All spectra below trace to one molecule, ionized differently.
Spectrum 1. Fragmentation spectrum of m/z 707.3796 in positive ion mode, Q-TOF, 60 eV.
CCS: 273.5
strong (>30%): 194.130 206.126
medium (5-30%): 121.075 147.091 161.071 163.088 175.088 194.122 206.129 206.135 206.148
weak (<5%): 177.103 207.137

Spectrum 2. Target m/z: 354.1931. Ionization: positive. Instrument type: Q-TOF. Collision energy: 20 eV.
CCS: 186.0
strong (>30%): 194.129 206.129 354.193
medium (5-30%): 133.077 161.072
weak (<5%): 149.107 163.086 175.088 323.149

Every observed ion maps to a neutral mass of 353.1862 from 707.3796 as [2M+H]+, 353.1858 from 354.1931 as [M+H]+.
FORMULA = C19H23N5O2
FRAGMENTS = from the [2M+H]+ precursor, 206.129 C11H16N3O+, 194.130 C10H16N3O+, 175.088 C10H11N2O+, 163.088 C9H11N2O+, 161.071 C9H9N2O+
SMILES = c1c(C)ccc2oc(NCC3CCC(=O)N(C)C3c3cnn(C)c3)nc12
